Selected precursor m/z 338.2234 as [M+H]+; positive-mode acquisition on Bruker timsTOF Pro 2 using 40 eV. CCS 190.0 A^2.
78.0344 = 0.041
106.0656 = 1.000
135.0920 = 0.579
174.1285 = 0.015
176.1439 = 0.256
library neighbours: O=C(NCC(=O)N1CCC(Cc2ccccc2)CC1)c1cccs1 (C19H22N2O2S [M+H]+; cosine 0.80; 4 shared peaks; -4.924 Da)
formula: C21H27N3O
rdbe: 10
smiles: CC(NCC(=O)N1CCC(Cc2ccccc2)CC1)c1ccccn1
